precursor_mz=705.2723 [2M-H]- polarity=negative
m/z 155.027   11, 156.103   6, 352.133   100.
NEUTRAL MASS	353.1394
FORMULA	C18H24ClNO4
FRAGMENTS	352.133 C18H23ClNO4-; 156.103 C8H14NO2-; 155.027 C8H8ClO-
SMILES	Cc1cc(OCC(=O)N2CCCC(CCC(=O)O)C2)cc(C)c1Cl
INSTRUMENT	Bruker timsTOF Pro 2
COLLISION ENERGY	20/40/60 eV combined
CCS	255.7
